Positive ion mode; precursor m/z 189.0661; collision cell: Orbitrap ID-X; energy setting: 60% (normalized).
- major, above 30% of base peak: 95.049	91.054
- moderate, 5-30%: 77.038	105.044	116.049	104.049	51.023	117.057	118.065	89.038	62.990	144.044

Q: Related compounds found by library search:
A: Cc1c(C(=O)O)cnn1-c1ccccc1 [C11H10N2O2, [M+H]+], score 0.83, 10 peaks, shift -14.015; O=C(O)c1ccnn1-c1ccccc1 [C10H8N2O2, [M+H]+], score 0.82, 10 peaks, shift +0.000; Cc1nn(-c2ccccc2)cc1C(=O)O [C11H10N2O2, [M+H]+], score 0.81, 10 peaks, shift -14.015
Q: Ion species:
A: [M+H]+
Q: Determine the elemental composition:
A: C10H8N2O2
Q: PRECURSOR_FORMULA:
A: C10H9N2O2+
Q: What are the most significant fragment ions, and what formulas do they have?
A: 77.038 C6H5+
Q: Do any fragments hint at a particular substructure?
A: 77.038 = phenyl
Q: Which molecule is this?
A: 1-Phenyl-1H-pyrazole-4-carboxylic acid
Q: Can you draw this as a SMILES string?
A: O=C(O)c1cnn(-c2ccccc2)c1
